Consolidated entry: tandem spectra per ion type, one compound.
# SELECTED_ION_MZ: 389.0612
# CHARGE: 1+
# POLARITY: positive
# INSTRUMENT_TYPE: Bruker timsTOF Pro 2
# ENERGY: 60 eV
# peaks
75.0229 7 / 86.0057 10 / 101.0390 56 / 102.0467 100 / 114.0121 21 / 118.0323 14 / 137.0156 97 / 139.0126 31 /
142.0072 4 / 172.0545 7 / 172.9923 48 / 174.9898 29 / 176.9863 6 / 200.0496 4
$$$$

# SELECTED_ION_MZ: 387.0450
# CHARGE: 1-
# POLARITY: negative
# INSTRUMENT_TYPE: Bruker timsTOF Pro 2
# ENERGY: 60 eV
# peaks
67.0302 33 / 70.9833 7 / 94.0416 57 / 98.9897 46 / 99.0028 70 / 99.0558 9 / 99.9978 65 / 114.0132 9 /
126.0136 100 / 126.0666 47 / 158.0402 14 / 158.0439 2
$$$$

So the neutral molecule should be 388.0539 from 389.0612 as [M+H]+; 388.0523 from 387.0450 as [M-H]-.
Formula	C15H18Cl2N4O2S
Fragments	from the [M-H]- precursor, 126.0666 C5H8N3O-; 126.0136 C4H4N3S-; 99.9978 C2H2N3S-; 99.0028 C3H3N2S-; 94.0416 C4H4N3-
Smiles	COCCn1cnnc1SCC(=O)NC(C)c1ccc(Cl)cc1Cl
